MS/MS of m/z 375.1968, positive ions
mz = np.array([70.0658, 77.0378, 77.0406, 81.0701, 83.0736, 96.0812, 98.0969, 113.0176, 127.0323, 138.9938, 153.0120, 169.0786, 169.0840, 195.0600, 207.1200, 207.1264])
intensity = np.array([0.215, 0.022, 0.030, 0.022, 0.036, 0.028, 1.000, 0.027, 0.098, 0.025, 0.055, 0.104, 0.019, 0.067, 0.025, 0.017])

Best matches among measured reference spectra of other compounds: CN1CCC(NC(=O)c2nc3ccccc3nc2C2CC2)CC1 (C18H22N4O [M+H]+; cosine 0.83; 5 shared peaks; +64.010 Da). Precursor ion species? [M+H]+. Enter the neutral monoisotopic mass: 374.1889. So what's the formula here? C18H26N6OS. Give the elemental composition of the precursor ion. C18H27N6OS+. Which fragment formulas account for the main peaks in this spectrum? 169.0786 C8H13N2S+, 98.0969 C6H12N+, 70.0658 C4H8N+. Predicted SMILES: CC1CCc2nc(NC(=O)Nc3ccn(C4CCN(C)CC4)n3)sc2C1. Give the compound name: 3-(6-methyl-4,5,6,7-tetrahydro-1,3-benzothiazol-2-yl)-1-[1-(1-methylpiperidin-4-yl)-1H-pyrazol-3-yl]urea. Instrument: Bruker timsTOF Pro 2. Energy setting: 60 eV. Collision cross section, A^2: 281.4.
